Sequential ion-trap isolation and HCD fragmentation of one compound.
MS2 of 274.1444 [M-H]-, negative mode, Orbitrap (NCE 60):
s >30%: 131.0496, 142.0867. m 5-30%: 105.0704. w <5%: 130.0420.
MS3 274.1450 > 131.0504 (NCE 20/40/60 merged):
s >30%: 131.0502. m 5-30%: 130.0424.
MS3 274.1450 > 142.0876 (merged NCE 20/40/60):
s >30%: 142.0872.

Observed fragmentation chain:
C16H20NO3- -(C7H13NO2)-> C9H7O-
C16H20NO3- -(C9H8O)-> C7H12NO2-
Q: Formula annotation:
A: C16H21NO3
Q: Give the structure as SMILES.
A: Cc1ccccc1CC(=O)N1CCC(CC(=O)O)CC1
